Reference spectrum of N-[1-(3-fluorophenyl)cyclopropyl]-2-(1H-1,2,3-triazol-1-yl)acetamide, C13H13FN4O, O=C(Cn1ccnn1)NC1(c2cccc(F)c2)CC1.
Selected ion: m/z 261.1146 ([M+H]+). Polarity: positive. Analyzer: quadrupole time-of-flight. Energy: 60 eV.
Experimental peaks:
#1 75.023 , 13.2 = C6H3+
#2 77.039 , 21.4 = C6H5+
#3 83.029 , 30.3
#4 89.038 , 10.5 = C7H5+
#5 95.029 , 22.9 = C6H4F+
#6 101.039 , 19.8 = C8H5+
#7 103.054 , 18.0 = C8H7+
#8 107.030 , 6.0 = C7H4F+
#9 108.038 , 9.9 = C7H5F+
#10 109.045 , 100.0 = C7H6F+
#11 115.055 , 54.0 = C9H7+
#12 121.045 , 8.2 = C8H6F+
#13 122.040 , 18.6 = C7H5FN+
#14 127.055 , 8.8
#15 133.045 , 52.6 = C9H6F+
#16 135.048 , 14.9 = C8H6FN+
#17 135.062 , 7.8 = C9H8F+
#18 146.053 , 21.6
#19 148.055 , 15.6 = C9H7FN+
#20 162.071 , 7.2 = C10H9FN+
CCS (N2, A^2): 162.8
